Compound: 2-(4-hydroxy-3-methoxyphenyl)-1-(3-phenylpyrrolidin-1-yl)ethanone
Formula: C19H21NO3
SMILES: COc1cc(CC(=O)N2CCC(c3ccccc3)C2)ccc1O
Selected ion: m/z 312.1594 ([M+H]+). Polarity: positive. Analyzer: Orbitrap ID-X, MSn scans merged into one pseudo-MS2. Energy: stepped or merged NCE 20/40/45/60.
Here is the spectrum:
| idx | mass | I | annotation |
| :--- | :--- | :--- | :--- |
| 1 | 51.0229 | 3.4 | C4H3+ |
| 2 | 65.0385 | 4.9 | C5H5+ |
| 3 | 66.0463 | 17.6 | C5H6+ |
| 4 | 91.0541 | 10.1 | C7H7+ |
| 5 | 94.0412 | 23.3 | C6H6O+ |
| 6 | 122.0360 | 14.3 | C7H6O2+ |
| 7 | 129.0696 | 2.3 | C10H9+ |
| 8 | 131.0853 | 18.2 | C10H11+ |
| 9 | 137.0595 | 69.8 | C8H9O2+ |
| 10 | 148.1118 | 40.5 | C10H14N+ |
| 11 | 312.1596 | 100.0 | C19H22NO3+ |
